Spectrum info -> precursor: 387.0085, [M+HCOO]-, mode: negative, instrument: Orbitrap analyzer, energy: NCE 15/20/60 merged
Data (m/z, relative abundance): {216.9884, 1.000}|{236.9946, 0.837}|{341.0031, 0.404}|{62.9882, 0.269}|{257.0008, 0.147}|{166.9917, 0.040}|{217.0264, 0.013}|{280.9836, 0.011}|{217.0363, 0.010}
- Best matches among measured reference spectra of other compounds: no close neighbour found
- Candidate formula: C8H5F11O2
- List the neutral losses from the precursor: CH2O2 (formic acid from the adduct) to 341.0031
- Name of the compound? 2H,2H,3H,3H-Perfluorooctanoic acid
- Structure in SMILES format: C(F)(F)(F)C(F)(F)C(F)(F)C(F)(F)C(F)(F)CCC(=O)O
